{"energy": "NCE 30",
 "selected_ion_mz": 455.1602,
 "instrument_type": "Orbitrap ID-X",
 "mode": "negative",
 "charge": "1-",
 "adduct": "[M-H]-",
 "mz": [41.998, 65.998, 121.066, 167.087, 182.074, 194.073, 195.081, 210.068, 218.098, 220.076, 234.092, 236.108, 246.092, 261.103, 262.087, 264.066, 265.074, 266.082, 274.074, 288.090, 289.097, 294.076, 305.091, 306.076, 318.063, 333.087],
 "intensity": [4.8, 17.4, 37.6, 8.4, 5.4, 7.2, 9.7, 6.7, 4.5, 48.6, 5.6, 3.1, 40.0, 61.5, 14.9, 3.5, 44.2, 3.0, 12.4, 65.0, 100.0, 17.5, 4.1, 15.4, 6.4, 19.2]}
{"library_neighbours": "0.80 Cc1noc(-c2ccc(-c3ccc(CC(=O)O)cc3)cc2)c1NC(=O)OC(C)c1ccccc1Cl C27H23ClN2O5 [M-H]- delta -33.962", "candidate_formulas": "C28H25FN2OS (+0.7 ppm), C27H24N2O5 (-2.3 ppm), C30H26ClFO (+4.1 ppm), C21H27F6O2P (+4.8 ppm); 132 CHNOPSFCl formulas within 5 ppm", "formula": "C27H24N2O5", "fragments": "333.087 C19H13N2O4-; 306.076 C18H12NO4-; 289.097 C18H13N2O2-; 262.087 C17H12NO2-; 261.103 C17H13N2O-; 246.092 C17H12NO-; 121.066 C8H9O-; 65.998 C3NO-", "class": "Benzenoids > Benzene and substituted derivatives > Biphenyls and derivatives", "smiles": "C(=O)(O)Cc1ccc(-c2ccc(-c3onc(C)c3NC(=O)OC(C)c3ccccc3)cc2)cc1"}
